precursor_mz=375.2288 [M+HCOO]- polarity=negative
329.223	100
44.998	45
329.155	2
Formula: C20H30N2O2
Precursor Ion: C21H31N2O4-
Fragments: 329.223 C20H29N2O2-
Smiles: CC(C)NC(=O)C1(c2ccc(NC(=O)C(C)C)cc2)CCCCC1
Instrument: Orbitrap ID-X
Collision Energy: NCE 15%
